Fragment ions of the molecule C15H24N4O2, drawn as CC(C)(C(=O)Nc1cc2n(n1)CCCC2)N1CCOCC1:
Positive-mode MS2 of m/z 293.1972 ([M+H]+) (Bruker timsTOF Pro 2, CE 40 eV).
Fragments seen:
-----
188.1191: 12
178.1347: 16
166.0982: 4
148.0876: 6
138.1033: 5
128.1077: 100
84.0818: 5
-----
CCS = 171.3
